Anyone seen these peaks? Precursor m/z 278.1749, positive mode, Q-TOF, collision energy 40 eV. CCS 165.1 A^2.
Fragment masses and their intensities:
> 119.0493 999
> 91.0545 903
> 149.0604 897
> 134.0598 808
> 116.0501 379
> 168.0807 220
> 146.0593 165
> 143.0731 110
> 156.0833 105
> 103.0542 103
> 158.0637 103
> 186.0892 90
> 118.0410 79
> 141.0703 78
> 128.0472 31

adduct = [M+H]+
neutral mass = 277.1678
diagnostic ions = 91.0545 = benzyl/tropylium
formula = C16H23NO3
groups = amide; methoxy; benzene ring
smiles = COCc1ccccc1C(=O)NC1CC(OC(C)C)C1
name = 2-(methoxymethyl)-N-[(1s,3s)-3-(propan-2-yloxy)cyclobutyl]benzamide
